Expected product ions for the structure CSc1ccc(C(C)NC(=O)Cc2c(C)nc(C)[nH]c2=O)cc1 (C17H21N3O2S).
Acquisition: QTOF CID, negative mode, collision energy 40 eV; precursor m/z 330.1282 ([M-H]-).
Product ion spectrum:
strong (>30%): 135.056 137.072 163.052
medium (5-30%): 161.060
weak (<5%): 95.062 136.022 179.070 312.118
